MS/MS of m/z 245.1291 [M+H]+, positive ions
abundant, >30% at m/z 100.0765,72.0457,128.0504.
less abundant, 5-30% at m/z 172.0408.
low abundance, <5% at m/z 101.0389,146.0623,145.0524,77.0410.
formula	C14H16N2O2
fragments	172.0408 C10H6NO2+, 128.0504 C9H6N+, 100.0765 C5H10NO+, 72.0457 C3H6NO+
smiles	CCN(CC)C(=O)Oc1cccc2cccnc12
instrument	Bruker timsTOF Pro 2
collision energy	40 eV
ccs	152.6
